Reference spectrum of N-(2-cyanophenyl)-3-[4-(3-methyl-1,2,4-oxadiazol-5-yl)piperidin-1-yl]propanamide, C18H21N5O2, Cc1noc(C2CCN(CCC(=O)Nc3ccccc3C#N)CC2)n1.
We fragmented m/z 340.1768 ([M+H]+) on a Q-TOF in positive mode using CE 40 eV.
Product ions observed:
strong (>30%): 180.1137
medium (5-30%): 69.0452 96.0811 137.0715
weak (<5%): 124.0764
CCS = 184.1
